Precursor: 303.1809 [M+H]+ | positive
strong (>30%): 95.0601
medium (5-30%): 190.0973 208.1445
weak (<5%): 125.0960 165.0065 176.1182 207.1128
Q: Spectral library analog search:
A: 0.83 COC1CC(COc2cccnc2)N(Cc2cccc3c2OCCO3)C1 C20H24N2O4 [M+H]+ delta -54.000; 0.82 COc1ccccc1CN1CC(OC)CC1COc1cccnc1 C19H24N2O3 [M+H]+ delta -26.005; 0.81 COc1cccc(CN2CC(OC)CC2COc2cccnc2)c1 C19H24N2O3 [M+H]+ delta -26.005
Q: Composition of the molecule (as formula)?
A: C16H22N4O2
Q: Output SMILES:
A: C(Oc1cccnc1)C1CC(OC)CN1Cc1ccnn1C
Q: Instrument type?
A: Orbitrap ID-X
Q: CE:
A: NCE 30%
